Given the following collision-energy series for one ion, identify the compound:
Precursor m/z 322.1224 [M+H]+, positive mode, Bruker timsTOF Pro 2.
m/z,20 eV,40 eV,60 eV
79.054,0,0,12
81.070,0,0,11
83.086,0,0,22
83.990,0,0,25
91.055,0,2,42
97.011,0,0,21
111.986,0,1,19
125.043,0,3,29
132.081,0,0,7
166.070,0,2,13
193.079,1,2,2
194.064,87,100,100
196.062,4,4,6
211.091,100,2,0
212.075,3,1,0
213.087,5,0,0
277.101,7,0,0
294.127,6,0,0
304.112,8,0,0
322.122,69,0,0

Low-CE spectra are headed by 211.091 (C10H15N2OS+); high-CE spectra are headed by 194.064 (C10H12NOS+).
FRAGMENTS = 211.091 C10H15N2OS+; 194.064 C10H12NOS+; 166.070 C9H12NS+; 111.986 C4H2NOS+; 83.990 C3H2NS+; 83.086 C6H11+; 81.070 C6H9+
FORMULA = C15H19N3O3S
SMILES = O=C1CCC(NC(=O)c2csc(C3CCCCC3)n2)C(=O)N1
